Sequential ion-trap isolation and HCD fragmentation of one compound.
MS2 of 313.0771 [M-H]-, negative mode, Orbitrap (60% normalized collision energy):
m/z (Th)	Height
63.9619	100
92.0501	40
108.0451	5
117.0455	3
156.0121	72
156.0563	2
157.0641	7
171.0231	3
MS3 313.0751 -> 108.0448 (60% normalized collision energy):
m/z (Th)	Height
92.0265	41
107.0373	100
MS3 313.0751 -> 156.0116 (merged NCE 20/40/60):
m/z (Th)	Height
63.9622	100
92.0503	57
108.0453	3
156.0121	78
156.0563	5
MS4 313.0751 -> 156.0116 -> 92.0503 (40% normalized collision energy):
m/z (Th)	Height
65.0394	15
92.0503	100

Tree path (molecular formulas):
C15H13N4O2S- -(C9H7N3)-> C6H6NO2S- -(O2S)-> C6H6N-
formula	C15H14N4O2S
smiles	c1cc(S(=O)(=O)Nc2ccnn2-c2ccccc2)ccc1N
name	sulfaphenazole
